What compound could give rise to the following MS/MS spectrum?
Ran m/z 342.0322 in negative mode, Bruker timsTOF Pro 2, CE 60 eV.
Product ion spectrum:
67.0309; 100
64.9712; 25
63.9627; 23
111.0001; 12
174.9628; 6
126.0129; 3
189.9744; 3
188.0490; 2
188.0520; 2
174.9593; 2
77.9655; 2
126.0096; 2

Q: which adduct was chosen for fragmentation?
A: [M-H]-
Q: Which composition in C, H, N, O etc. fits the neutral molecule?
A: C13H14ClN3O4S
Q: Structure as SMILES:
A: N(CCCn1cccn1)S(=O)(=O)c1cc(Cl)cc(C(=O)O)c1
Q: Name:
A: 3-chloro-5-{[3-(1H-pyrazol-1-yl)propyl]sulfamoyl}benzoic acid
